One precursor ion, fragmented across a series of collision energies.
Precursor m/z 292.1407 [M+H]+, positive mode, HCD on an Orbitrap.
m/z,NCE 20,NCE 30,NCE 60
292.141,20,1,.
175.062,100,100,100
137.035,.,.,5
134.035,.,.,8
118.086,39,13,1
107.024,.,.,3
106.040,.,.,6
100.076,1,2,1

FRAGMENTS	175.062 C8H7N4O+, 118.086 C5H12NO2+
FORMULA	C13H17N5O3
SMILES	Cc1nc2ccc(NC(=O)N3CC(O)CC3CO)cn2n1
